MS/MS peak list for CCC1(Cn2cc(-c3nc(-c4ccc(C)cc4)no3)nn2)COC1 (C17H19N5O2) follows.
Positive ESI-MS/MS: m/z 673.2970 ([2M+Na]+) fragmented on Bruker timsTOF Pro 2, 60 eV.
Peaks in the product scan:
|Peak m/z|Intensity|annotation|
|-----|-----|-----|
|118.066|5||
|144.083|6||
|146.097|100||
|157.075|3||
|175.086|14||
|203.080|3||
|262.120|3||
|348.143|50|C17H19N5NaO2+|
Ion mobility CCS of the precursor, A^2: 263.2
